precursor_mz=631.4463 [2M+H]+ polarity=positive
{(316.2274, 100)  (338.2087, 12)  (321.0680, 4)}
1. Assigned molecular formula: C20H29NO2
2. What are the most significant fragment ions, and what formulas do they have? 316.2274 C20H30NO2+
3. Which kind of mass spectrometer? Bruker timsTOF Pro 2
4. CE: 20 eV
5. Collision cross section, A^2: 256.3
